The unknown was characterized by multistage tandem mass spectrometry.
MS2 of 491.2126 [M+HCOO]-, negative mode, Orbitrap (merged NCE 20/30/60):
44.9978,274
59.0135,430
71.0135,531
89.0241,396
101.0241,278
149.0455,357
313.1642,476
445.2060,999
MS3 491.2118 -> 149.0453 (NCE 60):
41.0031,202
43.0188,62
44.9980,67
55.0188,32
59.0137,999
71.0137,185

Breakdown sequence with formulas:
C22H35O12- -(C17H26O7)-> C5H9O5-
FORMULA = C21H34O10
SMILES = OC1C(OCC2=CCC3CC2C3(C)C)OC(COC2OCC(O)C(O)C2O)C(O)C1O
NAME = [(1S,5R)-6,6-Dimethylbicyclo[3.1.1]hept-2-en-2-yl]methyl 6-O-alpha-L-arabinopyranosyl-beta-D-glucopyranoside
MAIN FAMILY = Crassulaceae
